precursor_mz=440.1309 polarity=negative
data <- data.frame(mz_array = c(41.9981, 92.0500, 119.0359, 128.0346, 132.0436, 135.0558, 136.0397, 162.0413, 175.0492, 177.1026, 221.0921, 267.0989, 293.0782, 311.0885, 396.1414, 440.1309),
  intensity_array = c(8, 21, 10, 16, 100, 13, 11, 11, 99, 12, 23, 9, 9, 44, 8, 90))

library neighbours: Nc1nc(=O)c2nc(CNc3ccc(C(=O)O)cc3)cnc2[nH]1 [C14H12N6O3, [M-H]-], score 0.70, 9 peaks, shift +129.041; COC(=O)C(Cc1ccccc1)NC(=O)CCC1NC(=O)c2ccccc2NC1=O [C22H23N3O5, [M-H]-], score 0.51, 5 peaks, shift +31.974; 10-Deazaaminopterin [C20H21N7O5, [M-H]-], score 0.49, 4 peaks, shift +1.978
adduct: [M-H]-
formula: C19H19N7O6
fragments: 221.0921 C11H13N2O3-, 132.0436 C6H4N4-, 92.0500 C6H6N-
diagnostic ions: 41.9981 = cyanate
rdbe: 14
class: Carboxylic acids and derivatives / Amino acids, peptides, and analogues
np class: Alkaloids / Pseudoalkaloids
groups: carboxylic acid, amide, aniline nitrogen, benzene ring, pyrimidine
smiles: c1(NCc2cnc3[nH]c(N)nc(=O)c3n2)ccc(C(=O)NC(CCC(=O)O)C(=O)O)cc1
name: 2-((4-((2-Amino-4-Oxo-1H-Pteridin-6-Yl)Methylamino)Benzoyl)Amino)Pentanedioic Acid
instrument: Orbitrap ID-X
collision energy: NCE 20/45/60 merged
